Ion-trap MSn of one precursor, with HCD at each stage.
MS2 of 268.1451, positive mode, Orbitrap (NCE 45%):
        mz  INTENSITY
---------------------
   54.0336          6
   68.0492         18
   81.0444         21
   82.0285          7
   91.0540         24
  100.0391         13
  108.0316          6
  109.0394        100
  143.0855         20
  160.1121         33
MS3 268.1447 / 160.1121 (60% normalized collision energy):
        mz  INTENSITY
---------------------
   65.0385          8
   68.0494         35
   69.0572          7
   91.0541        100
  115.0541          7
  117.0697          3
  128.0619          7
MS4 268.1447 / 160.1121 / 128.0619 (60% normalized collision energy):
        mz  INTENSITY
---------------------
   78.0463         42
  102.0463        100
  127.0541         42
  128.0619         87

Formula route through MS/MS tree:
C16H18N3O+, minus C5H4N2O gives C11H14N+, minus CH6N gives C10H8+
Which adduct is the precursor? [M+H]+. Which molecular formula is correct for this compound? C16H17N3O. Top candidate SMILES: O=C(c1ccnnc1)N1CCC(Cc2ccccc2)C1. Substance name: 4-(3-benzylpyrrolidine-1-carbonyl)pyridazine.
